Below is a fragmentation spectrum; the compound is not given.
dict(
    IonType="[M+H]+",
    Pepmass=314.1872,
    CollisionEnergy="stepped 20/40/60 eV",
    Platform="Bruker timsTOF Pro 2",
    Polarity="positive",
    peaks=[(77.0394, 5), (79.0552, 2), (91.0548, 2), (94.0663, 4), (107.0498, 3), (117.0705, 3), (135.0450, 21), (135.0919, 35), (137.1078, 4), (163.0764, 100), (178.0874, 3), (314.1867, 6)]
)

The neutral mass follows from [M+H]+ as 314.1872 - 1.0073 = 313.1799 Da.
formula_candidates=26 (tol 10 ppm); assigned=C18H23N3O2; error=+2.9 ppm; rdbe=9
Fragments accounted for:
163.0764 C10H11O2+, loss of C8H13N3
137.1078 C8H13N2+, loss of C10H11NO2
135.0919 C8H11N2+, loss of C10H13NO2
135.0450 C8H7O2+, loss of C10H17N3
107.0498 C7H7O+, loss of C11H17N3O
94.0663 C6H8N+, loss of C12H16N2O2
77.0394 C6H5+, loss of C12H19N3O2; phenyl
These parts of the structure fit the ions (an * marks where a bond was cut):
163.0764 *Cc1cccc2c1OCCCO2
137.1078 *C(C)c1cnc(C)nc1C
135.0919 *C(C)c1cnc(C)nc1C
Final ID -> Cc1ncc(C(C)NCc2cccc3c2OCCCO3)c(C)n1 | C18H23N3O2
